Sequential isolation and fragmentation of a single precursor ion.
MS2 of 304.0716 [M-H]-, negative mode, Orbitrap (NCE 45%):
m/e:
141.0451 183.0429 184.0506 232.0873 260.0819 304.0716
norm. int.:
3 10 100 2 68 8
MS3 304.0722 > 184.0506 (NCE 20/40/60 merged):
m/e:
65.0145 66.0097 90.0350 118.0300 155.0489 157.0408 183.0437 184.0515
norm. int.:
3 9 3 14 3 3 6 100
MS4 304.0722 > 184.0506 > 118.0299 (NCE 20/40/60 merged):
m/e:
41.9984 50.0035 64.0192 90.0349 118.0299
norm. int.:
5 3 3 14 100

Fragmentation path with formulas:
C17H10N3O3- -(C7H4O2)-> C10H6N3O- -(C3H2N2)-> C7H4NO-
Formula	C17H11N3O3
Smiles	O=C(O)c1cccc(Nc2ncnc3c2oc2ccccc23)c1
